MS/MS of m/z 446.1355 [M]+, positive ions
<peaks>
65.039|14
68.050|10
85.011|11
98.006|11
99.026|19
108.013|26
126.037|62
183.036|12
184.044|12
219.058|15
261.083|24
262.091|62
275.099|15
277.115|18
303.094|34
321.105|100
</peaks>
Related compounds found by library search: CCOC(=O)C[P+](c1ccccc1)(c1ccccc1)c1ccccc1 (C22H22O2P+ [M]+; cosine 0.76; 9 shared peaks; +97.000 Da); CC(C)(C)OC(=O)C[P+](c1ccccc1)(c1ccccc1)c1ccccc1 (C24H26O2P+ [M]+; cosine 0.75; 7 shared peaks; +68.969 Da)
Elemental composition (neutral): C26H25NO2PS+
Annotated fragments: 321.105 C20H18O2P+; 303.094 C20H16OP+; 126.037 C6H8NS+
Can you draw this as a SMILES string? c1cccc([P+](CC(=O)OCCc2scnc2C)(c2ccccc2)c2ccccc2)c1
Instrument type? Orbitrap ID-X
Collision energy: NCE 60%
